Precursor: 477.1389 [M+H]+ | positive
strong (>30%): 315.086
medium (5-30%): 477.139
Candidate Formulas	C23H24O11 (-0.5 ppm), C16H27ClF2N4O6S (+1.8 ppm), C19H32Cl2F2N2OS2 (+3.2 ppm); 195 CHNOPSFCl formulas within 5 ppm
Formula	C23H24O11
Fragments	315.086 C17H15O6+
Neutral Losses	C6H10O5 (an anhydrohexose) to 315.086
Class	Phenylpropanoids and polyketides / Flavonoids
Np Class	Shikimates and Phenylpropanoids > Flavonoids > Flavones
Name	linaroside
Smiles	COc1ccc(-c2cc(=O)c3c(O)c(OC)c(OC4OC(CO)C(O)C(O)C4O)cc3o2)cc1
Reported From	Linaria sessilis, Linaria kokanica, Lantana camara and others
Instrument	Orbitrap ID-X
Collision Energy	15% (normalized)
